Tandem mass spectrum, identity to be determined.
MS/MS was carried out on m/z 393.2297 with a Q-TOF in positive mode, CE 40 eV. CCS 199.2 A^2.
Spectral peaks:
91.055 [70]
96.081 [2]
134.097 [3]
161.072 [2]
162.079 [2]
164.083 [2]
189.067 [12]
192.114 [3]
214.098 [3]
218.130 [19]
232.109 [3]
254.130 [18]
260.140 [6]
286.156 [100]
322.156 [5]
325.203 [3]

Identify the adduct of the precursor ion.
[M+H]+
Formula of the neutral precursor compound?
C23H28N4O2
What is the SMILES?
CC1(C)CN(C(=O)c2ccnc(NC(=O)C3CC3)c2)CCN1Cc1ccccc1
Any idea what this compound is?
N-[4-(4-benzyl-3,3-dimethylpiperazine-1-carbonyl)pyridin-2-yl]cyclopropanecarboxamide
